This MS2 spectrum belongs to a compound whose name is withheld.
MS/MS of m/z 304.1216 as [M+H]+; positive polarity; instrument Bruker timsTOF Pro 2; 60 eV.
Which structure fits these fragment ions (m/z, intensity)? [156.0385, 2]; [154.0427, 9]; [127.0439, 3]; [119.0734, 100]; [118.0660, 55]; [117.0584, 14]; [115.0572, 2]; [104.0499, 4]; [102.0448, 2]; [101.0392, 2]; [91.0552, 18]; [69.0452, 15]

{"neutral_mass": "303.1138", "precursor_ion": "C16H19ClN3O+", "fragments": "119.0734 C8H9N+; 118.0660 C8H8N+; 117.0584 C8H7N+; 91.0552 C7H7+; 69.0452 C3H5N2+", "diagnostic_ions": "91.0552 = benzyl/tropylium", "formula": "C16H18ClN3O", "rdbe": "9", "smiles": "C=CCCC(=O)NCC(c1ccc(Cl)cc1)n1ccnc1"}
